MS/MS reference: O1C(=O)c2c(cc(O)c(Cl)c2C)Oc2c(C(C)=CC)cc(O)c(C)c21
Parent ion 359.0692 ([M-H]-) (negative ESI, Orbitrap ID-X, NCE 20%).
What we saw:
Tall, > 30 %: m/z 359.067
Medium, 5–30 %: m/z 315.078 303.041
Short, ≤ 5 %: m/z 323.091 279.101
